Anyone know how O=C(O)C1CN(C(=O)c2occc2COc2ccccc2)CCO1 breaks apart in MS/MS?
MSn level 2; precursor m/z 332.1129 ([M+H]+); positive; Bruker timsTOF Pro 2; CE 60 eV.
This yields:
# > 30 %
109.029 [C6H5O2+]
# 5–30 %
127.055 [C10H7+]	145.065 [C10H9O+]	115.055	117.070	81.034 [C5H5O+]	173.060 [C11H9O2+]
Ion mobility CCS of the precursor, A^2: 173.8
